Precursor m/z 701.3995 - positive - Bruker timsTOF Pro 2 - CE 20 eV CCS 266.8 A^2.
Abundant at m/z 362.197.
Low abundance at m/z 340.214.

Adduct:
[2M+Na]+
What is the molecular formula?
C19H25N5O
Precursor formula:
C38H50N10NaO2+
